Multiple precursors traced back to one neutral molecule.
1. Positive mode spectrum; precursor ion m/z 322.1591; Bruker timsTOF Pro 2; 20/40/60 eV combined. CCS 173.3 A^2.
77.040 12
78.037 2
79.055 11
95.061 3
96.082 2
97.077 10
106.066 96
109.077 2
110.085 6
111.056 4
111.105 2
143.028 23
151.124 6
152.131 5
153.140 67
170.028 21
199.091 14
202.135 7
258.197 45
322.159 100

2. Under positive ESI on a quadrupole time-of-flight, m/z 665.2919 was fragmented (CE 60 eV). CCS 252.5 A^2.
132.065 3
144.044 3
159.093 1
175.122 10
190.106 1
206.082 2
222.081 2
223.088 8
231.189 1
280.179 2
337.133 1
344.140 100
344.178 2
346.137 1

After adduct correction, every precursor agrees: 321.1518 from 322.1591 as [M+H]+; 321.1513 from 665.2919 as [2M+Na]+.
- What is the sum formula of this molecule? C16H23N3O2S
- Annotated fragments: from the [2M+Na]+ precursor, 344.140 C16H23N3NaO2S+, 223.088 C9H16N2NaOS+
- Canonical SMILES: CCCCn1c(S(=O)(=O)Cc2ncccc2C)nc(C)c1C
